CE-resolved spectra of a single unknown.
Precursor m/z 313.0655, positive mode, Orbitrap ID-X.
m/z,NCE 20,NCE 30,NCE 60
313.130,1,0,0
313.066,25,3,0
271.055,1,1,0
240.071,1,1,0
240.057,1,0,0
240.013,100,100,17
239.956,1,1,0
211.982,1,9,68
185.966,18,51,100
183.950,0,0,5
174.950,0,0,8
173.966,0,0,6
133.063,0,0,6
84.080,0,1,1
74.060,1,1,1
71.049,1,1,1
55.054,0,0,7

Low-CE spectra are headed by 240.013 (C9H11BrN3+); high-CE spectra are headed by 185.966 (C5H5BrN3+).
adduct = [M+H]+
formula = C12H17BrN4O
name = N-[1-(5-bromopyrimidin-2-yl)piperidin-4-yl]-N-methylacetamide
smiles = CC(=O)N(C)C1CCN(c2ncc(Br)cn2)CC1
